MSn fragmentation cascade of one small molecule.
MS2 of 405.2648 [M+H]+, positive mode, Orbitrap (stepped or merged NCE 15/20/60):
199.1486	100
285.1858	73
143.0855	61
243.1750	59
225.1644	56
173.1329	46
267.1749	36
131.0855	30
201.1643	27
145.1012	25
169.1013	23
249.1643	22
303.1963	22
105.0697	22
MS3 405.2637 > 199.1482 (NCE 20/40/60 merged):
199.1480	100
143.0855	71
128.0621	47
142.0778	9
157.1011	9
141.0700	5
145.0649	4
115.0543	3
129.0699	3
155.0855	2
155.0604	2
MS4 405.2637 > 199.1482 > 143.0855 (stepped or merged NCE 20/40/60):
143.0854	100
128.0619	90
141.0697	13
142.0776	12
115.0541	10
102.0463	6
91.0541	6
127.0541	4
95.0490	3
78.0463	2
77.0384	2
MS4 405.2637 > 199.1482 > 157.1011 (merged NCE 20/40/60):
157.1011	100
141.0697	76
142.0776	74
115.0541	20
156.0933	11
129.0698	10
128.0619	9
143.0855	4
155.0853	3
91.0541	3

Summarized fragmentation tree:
C24H37O5+ -(C9H18O5)-> C15H19+ -(C4H8)-> C11H11+
C24H37O5+ -(C9H18O5)-> C15H19+ -(C3H6)-> C12H13+
FORMULA: C24H36O5
CLASS: Delta valerolactones
SMILES: O(C(=O)C(C)CC)C1CC(C)C=C2C=CC(C)C(CCC3CC(O)CC(=O)O3)C21
NAME: lovastatin
